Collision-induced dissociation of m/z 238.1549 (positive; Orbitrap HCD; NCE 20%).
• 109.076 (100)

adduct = [M+H]+
formula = C12H19N3O2
precursor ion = C12H20N3O2+
fragments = 109.076 C6H9N2+
smiles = c1(CN2CCCC(C(=O)O)C2)cnn(C)c1C
